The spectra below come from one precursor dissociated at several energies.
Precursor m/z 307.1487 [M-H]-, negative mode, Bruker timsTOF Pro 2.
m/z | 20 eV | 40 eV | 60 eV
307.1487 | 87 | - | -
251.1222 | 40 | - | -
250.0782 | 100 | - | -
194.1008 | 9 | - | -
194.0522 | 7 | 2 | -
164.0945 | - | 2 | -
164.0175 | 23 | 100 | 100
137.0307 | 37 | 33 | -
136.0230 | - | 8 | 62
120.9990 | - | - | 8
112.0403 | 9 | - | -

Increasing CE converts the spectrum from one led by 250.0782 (C12H14N2O2S-) to one led by 164.0175 (C8H6NOS-).
- For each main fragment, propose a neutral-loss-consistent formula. 251.1222 C13H19N2OS-, 250.0782 C12H14N2O2S-, 164.0175 C8H6NOS-, 137.0307 C7H7NS-, 136.0230 C7H6NS-
- Give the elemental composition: C16H24N2O2S
- Structure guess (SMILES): CCC(=O)NCC(=O)Nc1ccc(SC(C)CC)cc1C
